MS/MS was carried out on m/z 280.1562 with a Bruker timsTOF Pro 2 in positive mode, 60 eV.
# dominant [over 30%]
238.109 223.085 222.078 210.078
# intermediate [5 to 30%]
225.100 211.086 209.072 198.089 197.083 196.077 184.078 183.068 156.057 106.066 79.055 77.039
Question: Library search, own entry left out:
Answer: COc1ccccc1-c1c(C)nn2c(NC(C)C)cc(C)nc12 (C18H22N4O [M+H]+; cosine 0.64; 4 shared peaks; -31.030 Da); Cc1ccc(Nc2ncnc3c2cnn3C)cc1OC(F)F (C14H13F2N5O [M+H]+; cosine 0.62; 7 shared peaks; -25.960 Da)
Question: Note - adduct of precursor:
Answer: [M+H]+
Question: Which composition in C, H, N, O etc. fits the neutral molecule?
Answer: C16H17N5
Question: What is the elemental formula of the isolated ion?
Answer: C16H18N5+
Question: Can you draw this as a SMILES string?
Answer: CCc1cccc(Nc2ncnc3c2ncn3C2CC2)c1
